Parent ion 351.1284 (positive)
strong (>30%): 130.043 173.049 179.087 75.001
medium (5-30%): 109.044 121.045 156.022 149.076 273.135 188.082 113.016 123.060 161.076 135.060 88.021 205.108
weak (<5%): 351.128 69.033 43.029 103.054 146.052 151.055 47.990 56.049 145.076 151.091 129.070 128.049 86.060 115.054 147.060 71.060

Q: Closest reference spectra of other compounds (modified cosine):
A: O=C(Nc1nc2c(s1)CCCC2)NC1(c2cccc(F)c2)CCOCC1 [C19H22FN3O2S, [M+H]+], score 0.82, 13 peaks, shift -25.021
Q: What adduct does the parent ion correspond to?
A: [M+H]+
Q: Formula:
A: C16H19FN4O2S
Q: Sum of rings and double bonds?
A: 9
Q: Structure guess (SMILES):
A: CCc1nnc(NC(=O)NC2(c3ccc(F)cc3)CCOCC2)s1
Q: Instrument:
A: Orbitrap ID-X
Q: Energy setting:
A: stepped or merged NCE 20/30/60
